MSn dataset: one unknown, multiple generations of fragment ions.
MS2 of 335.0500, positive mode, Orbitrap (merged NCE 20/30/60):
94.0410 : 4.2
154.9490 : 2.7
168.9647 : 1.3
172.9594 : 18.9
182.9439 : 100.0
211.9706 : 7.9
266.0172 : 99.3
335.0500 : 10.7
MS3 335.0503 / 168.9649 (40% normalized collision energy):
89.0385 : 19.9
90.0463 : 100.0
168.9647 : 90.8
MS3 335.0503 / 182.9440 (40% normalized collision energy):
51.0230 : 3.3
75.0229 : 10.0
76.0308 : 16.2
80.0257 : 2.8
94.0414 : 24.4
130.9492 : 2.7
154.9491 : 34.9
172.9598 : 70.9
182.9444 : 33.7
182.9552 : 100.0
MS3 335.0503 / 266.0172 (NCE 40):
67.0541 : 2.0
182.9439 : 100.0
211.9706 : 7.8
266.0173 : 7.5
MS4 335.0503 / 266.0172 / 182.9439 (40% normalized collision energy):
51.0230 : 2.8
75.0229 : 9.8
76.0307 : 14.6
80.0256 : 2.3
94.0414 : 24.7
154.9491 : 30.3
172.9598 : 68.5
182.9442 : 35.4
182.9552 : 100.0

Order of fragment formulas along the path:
C14H16BrN4O+, minus C7H12N4 gives C7H4BrO+
C14H16BrN4O+, minus C2H3N3 gives C12H13BrNO+, minus C5H9N gives C7H4BrO+
{"adduct": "[M+H]+", "formula": "C14H15BrN4O", "smiles": "C1CC(n2ccnn2)CCN1C(=O)c1cccc(Br)c1"}
